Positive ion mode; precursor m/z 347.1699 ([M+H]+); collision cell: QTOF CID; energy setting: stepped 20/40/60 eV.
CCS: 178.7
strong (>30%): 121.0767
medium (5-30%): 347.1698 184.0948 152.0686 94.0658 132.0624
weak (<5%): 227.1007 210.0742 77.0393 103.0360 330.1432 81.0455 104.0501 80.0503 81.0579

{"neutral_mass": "346.1617", "precursor_ion": "C15H22F3N4O2+", "fragments": "184.0948 C7H13F3NO+; 152.0686 C6H9F3N+; 132.0624 C6H8F2N+", "formula": "C15H21F3N4O2", "rdbe": "6", "groups": "methoxy; urea; piperidine; pyrazole; trifluoromethyl", "smiles": "COC1(C(F)(F)F)CCN(C(=O)NC2CCCc3cn[nH]c32)CC1"}
